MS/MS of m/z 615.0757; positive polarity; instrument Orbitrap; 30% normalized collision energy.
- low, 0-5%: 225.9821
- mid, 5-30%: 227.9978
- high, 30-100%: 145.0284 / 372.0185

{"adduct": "[M+H]+", "formula": "C29H24Cl2N2O7S", "fragments": "372.0185 C19H12Cl2NO3+, 227.9978 C10H8Cl2NO+, 145.0284 C9H5O2+", "class": "Carboxylic acids and derivatives / Amino acids, peptides, and analogues", "groups": "carboxylic acid, amide, sulfone, benzene ring, furan, aryl chloride", "name": "Lifitegrast", "smiles": "CS(=O)(=O)c1cccc(CC(NC(=O)c2c(Cl)cc3c(c2Cl)CCN(C(=O)c2ccc4ccoc4c2)C3)C(=O)O)c1"}
